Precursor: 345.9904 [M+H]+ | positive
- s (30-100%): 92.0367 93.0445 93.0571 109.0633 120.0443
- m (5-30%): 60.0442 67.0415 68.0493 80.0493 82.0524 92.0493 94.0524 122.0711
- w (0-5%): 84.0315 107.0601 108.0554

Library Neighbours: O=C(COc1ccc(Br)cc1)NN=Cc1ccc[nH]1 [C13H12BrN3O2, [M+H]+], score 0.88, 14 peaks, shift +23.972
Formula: C13H10Cl3N3O2
Precursor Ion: C13H11Cl3N3O2+
Groups: amide, benzene ring, aryl chloride
Smiles: O=C(COc1c(Cl)cc(Cl)cc1Cl)NN=Cc1ccc[nH]1
Instrument: Orbitrap ID-X
Collision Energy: NCE 60%
